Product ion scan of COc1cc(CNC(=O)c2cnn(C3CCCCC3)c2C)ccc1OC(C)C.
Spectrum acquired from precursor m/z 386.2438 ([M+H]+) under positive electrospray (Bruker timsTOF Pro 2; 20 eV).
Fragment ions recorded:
386.245	100
137.061	66
191.119	42
179.108	42
304.166	10
262.119	7
109.040	3
220.146	2
